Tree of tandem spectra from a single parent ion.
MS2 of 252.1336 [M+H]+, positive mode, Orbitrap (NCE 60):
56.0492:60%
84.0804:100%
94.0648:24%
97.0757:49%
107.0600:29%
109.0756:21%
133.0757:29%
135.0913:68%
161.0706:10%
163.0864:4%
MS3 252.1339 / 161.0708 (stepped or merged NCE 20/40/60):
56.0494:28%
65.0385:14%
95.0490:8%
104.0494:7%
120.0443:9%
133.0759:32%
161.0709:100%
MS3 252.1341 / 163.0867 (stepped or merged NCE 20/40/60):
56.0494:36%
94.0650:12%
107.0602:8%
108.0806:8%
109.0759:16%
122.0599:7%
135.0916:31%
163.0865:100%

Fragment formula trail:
C12H18N3O3+, minus C3H9NO2 gives C9H9N2O+
C12H18N3O3+, minus C3H7NO2 gives C9H11N2O+
1. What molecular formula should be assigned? C12H17N3O3
2. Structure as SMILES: CCN1C(=O)CC(C(=O)O)C1c1cnn(C)c1C
